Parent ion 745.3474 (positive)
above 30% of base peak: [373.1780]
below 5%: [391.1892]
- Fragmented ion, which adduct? [2M+H]+
- State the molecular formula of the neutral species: C21H20N6O
- What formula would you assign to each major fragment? 373.1780 C21H21N6O+
- Which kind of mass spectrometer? Bruker timsTOF Pro 2
- Collision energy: 20 eV
- Collision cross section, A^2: 251.8
